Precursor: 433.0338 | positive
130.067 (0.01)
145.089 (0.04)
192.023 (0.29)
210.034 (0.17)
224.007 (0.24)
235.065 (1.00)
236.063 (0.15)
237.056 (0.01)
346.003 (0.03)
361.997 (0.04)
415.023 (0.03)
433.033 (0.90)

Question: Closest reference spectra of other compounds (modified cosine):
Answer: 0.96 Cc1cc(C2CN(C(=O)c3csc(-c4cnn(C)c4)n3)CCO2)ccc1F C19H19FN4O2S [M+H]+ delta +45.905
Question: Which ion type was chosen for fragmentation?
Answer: [M+H]+
Question: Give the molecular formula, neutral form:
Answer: C18H17BrN4O2S
Question: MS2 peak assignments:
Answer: 235.065 C10H11N4OS+; 224.007 C10H11BrN+; 192.023 C8H6N3OS+
Question: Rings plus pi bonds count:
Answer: 12
Question: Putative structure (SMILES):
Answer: Cn1cc(-c2nc(C(=O)N3CCOC(c4ccc(Br)cc4)C3)cs2)cn1
Question: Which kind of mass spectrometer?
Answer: Bruker timsTOF Pro 2
Question: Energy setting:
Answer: 20 eV
Question: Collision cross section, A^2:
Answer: 197.1
